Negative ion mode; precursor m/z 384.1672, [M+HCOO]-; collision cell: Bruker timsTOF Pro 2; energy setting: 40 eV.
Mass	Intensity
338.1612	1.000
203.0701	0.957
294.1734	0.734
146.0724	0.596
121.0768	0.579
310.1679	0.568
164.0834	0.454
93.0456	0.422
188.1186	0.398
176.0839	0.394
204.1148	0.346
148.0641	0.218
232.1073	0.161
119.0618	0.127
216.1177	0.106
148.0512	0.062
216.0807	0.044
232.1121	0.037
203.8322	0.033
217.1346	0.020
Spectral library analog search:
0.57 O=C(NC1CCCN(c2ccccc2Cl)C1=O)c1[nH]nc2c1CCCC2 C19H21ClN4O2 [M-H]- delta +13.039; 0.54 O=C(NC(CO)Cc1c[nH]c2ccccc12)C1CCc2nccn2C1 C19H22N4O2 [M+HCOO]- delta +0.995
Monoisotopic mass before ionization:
339.1695
Candidate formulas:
C18H21N5O2 (-1.6 ppm), C12H27Cl2N7 (-4.4 ppm), C16H20F3N5 (+5.7 ppm); 31 CHNOPSFCl formulas within 10 ppm
Write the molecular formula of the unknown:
C18H21N5O2
Which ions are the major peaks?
338.1612 C18H20N5O2-; 310.1679 C17H20N5O-; 294.1734 C17H20N5-; 146.0724 C8H8N3-; 121.0768 C7H9N2-
Q: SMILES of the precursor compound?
O=C(NC1CCCN(c2cccnc2)C1=O)c1[nH]nc2c1CCCC2
Assigned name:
N-[2-oxo-1-(pyridin-3-yl)piperidin-3-yl]-4,5,6,7-tetrahydro-2H-indazole-3-carboxamide
